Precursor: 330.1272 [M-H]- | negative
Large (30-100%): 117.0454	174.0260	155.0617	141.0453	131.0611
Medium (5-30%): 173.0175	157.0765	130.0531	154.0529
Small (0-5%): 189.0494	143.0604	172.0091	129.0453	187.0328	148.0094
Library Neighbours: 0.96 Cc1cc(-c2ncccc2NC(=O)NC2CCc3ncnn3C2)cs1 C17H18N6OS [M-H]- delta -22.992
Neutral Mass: 331.1354
Candidate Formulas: C16H23ClFNO3 (-1.7 ppm), C17H21N3O2S (-2.9 ppm), C10H26N3O5PS (+4.2 ppm); 55 CHNOPSFCl formulas within 10 ppm
Formula: C17H21N3O2S
Smiles: Cc1cc(-c2ncccc2NC(=O)NC2(CO)CCCC2)cs1
Instrument: Bruker timsTOF Pro 2
Collision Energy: 60 eV
Ccs: 184.0
